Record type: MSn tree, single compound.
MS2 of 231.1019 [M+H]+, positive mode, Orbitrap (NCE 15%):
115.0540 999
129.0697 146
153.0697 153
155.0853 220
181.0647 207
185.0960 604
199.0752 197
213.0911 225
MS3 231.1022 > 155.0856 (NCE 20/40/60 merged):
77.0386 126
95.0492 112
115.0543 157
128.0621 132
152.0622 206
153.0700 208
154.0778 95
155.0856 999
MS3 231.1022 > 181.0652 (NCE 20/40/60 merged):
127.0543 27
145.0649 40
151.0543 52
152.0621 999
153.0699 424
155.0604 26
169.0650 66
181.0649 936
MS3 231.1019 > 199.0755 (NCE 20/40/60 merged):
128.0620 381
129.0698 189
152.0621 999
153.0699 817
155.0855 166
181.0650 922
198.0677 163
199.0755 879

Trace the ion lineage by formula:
C14H15O3+ -(C2H4O3)-> C12H11+
C14H15O3+ -(CH6O2)-> C13H9O+
C14H15O3+ -(CH4O)-> C13H11O2+
- Which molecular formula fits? C14H14O3
- Biosynthesis-based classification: Shikimates and Phenylpropanoids / Styrylpyrones
- What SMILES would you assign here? O=C1C=C(OC)CC(C=Cc2ccccc2)O1
- Which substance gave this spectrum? Kawain
- Commonly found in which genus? Piper
